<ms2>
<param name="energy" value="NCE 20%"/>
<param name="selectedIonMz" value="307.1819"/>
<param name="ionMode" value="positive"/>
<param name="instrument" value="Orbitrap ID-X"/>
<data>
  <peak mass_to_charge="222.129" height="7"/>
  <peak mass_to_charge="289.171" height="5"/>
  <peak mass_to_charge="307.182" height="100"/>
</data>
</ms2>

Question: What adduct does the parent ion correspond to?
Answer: [M+H]+
Question: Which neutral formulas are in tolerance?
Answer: C17H23FN2O2 (+0.9 ppm), C7H21F3N8O2 (+2.2 ppm), C15H28FO3P (-4.5 ppm); 9 CHNOPSFCl formulas within 5 ppm
Question: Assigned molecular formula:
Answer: C17H23FN2O2
Question: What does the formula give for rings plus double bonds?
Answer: 7
Question: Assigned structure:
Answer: O=C(NC1CN(Cc2cccc(F)c2)CCC1CO)C1CC1
